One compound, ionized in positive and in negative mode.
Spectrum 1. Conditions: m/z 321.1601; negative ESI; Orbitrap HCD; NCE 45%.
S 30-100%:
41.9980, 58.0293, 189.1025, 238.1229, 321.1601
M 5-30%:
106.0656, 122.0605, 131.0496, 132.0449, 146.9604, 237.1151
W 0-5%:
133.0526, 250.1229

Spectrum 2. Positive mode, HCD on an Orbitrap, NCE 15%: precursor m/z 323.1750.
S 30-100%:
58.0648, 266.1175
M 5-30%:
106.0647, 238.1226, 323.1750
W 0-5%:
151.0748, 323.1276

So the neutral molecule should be 322.1674 from 321.1601 as [M-H]-, 322.1677 from 323.1750 as [M+H]+.
FORMULA	C20H22N2O2
FRAGMENTS	from the [M-H]- precursor, 238.1229 C16H16NO-; 237.1151 C16H15NO-; 189.1025 C11H13N2O-; 58.0293 C2H4NO-; 41.9980 CNO-
SMILES	O=C(CCc1ccccc1)Nc1ccc(CC(=O)NC2CC2)cc1
